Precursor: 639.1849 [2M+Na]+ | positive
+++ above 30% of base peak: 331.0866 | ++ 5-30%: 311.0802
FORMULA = C15H14F2N2O3
INSTRUMENT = Bruker timsTOF Pro 2
COLLISION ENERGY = 20/40/60 eV combined
CCS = 231.4
